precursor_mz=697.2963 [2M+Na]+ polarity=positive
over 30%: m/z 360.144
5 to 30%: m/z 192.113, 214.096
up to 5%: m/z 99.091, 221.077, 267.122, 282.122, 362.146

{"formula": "C18H19N5O2", "smiles": "O=C(c1ccc[nH]1)N1CCN(Cc2nc(-c3ccccc3)no2)CC1", "instrument": "Bruker timsTOF Pro 2", "collision_energy": "40 eV", "ccs": "245.4"}
